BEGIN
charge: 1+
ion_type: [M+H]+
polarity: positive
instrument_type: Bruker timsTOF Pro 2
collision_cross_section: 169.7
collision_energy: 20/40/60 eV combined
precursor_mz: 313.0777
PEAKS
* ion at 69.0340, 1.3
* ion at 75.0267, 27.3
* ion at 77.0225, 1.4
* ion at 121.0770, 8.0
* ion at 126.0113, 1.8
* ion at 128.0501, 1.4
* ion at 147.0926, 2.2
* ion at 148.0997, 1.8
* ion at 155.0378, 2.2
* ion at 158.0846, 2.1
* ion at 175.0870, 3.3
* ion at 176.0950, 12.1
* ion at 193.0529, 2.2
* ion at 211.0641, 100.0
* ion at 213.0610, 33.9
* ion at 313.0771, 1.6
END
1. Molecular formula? C14H17ClN2O2S
2. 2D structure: CSC(C)C(=O)Nc1cc(N2CCCC2=O)ccc1Cl
3. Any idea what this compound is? N-[2-chloro-5-(2-oxopyrrolidin-1-yl)phenyl]-2-(methylsulfanyl)propanamide
